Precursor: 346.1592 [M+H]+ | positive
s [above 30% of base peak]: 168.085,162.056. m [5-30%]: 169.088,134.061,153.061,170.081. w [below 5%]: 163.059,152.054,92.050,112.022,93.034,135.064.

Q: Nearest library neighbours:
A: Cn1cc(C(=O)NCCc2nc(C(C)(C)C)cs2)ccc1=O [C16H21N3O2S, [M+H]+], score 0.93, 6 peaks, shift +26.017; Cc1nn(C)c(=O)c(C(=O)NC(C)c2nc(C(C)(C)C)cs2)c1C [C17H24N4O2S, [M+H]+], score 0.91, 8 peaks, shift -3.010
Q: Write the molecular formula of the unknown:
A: C18H23N3O2S
Q: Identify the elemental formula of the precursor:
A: C18H24N3O2S+
Q: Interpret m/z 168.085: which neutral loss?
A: C9H10N2O2
Q: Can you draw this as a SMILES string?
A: CC(=O)Nc1cccc(C(=O)NCCc2nc(C(C)(C)C)cs2)c1
Q: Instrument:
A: Bruker timsTOF Pro 2
Q: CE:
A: 40 eV
Q: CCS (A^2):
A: 188.4
